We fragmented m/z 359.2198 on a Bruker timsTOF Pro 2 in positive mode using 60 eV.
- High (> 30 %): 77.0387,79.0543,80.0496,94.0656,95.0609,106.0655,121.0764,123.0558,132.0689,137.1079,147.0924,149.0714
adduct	[M+H]+
formula	C18H26N6O2
smiles	Cn1cc(C(=O)N2CCCC(Cn3ccnn3)C2)c(C2CCOCC2)n1
